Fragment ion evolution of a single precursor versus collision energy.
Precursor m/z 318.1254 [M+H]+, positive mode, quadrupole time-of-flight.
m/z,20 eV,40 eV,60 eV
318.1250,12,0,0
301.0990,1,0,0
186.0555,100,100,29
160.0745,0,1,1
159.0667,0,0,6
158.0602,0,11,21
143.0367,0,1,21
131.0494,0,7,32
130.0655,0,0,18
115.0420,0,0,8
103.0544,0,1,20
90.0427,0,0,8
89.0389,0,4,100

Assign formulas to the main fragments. 186.0555 C11H8NO2+, 158.0602 C10H8NO+, 143.0367 C9H5NO+, 130.0655 C9H8N+
MolecularFormula: C16H16FN3O3
SMILES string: Cn1cc(C(=O)N2CC(F)CC2C(N)=O)c2ccccc2c1=O
